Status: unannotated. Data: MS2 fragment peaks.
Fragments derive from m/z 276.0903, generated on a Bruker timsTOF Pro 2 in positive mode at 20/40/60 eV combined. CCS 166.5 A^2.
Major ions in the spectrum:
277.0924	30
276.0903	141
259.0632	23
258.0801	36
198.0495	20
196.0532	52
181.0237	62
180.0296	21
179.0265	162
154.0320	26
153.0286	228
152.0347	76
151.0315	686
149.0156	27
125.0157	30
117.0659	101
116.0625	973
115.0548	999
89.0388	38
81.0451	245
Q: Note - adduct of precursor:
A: [M+H]+
Q: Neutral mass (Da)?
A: 275.0825
Q: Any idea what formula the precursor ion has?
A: C14H15ClN3O+
Q: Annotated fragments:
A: 179.0265 C10H8ClO+; 151.0315 C9H8Cl+; 116.0625 C9H8+; 115.0548 C9H7+; 81.0451 C4H5N2+
Q: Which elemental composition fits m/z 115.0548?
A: C9H7+
Q: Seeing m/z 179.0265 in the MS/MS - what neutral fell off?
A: C4H7N3
Q: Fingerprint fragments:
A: 125.0157 = chlorobenzyl
Q: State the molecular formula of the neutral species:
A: C14H14ClN3O
Q: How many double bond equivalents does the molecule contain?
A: 9
Q: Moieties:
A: amide; benzene ring; pyrazole; aryl chloride
Q: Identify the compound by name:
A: 1-(3-chlorophenyl)-N-[(1H-pyrazol-3-yl)methyl]cyclopropane-1-carboxamide
Q: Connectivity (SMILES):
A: O=C(NCc1cc[nH]n1)C1(c2cccc(Cl)c2)CC1
